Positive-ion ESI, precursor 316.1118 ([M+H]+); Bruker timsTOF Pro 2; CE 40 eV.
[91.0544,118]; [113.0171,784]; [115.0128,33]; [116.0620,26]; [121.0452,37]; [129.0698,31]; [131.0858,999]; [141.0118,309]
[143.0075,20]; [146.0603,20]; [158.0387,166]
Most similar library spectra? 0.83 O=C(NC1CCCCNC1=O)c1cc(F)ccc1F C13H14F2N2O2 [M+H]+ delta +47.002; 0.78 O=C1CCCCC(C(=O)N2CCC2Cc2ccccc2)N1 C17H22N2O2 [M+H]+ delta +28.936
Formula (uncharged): C16H17N3O2S
Precursor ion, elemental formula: C16H18N3O2S+
Note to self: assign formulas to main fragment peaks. 141.0118 C5H5N2OS+, 131.0858 C10H11+, 113.0171 C4H5N2S+
Hallmark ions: 91.0544 = benzyl/tropylium
Chemical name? N-[4-(carbamoylmethyl)-1,3-thiazol-2-yl]-1,2,3,4-tetrahydronaphthalene-1-carboxamide
SMILES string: NC(=O)Cc1csc(NC(=O)C2CCCc3ccccc32)n1
